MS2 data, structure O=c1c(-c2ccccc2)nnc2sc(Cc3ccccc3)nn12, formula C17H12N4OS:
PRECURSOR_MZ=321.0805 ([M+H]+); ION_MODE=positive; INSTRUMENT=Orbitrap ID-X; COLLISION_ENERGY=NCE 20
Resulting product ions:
91.0538 : 5; 293.0855 : 23; 321.0801 : 100
